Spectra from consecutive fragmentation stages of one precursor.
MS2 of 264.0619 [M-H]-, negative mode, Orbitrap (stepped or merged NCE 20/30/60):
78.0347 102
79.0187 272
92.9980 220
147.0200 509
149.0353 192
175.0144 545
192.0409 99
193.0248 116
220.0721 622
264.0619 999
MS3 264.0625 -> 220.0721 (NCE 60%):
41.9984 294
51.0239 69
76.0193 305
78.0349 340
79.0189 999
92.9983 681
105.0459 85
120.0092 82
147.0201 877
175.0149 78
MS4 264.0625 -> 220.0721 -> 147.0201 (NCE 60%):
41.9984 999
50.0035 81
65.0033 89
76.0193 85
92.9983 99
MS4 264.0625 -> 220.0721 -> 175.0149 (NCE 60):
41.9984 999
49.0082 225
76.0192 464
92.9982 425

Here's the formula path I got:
C11H10N3O5- -(CO2)-> C10H10N3O3- -(C3H7NO)-> C7H3N2O2-
C11H10N3O5- -(CO2)-> C10H10N3O3- -(C2H7N)-> C8H3N2O3-
1. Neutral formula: C11H11N3O5
2. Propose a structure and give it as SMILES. Cc1oc2nc[nH]c(=O)c2c1C(=O)NC(C)C(=O)O
